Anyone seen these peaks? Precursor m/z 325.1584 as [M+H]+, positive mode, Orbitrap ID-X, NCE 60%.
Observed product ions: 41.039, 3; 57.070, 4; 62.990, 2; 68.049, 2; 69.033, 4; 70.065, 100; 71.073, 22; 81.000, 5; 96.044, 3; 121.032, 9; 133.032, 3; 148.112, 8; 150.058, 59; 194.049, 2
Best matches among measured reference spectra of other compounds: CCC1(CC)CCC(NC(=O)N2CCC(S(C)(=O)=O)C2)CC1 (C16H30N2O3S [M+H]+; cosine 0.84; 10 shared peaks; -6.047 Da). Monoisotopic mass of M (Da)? 324.1508. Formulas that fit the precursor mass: C16H24N2O3S (+1.1 ppm), C16H22ClFN4 (-1.8 ppm), C14H29O4PS (-4.0 ppm), C13H22F2N2O5 (+4.5 ppm), C15H29ClO3S (-4.5 ppm); 22 CHNOPSFCl formulas within 5 ppm. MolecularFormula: C16H24N2O3S. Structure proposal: CC(C)(C)c1ccc(NC(=O)N2CCC(S(C)(=O)=O)C2)cc1.
